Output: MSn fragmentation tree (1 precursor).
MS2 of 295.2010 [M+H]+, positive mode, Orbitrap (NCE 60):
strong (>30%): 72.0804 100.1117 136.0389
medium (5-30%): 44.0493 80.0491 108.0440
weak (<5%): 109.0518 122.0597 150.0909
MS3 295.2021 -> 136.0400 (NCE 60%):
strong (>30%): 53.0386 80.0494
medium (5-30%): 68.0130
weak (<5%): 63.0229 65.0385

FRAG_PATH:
C16H27N2O3+ -(C9H21NO)-> C7H6NO2+
Formula	C16H26N2O3
Name	Propoxycaine
Smiles	CCCOc1cc(N)ccc1C(=O)OCCN(CC)CC
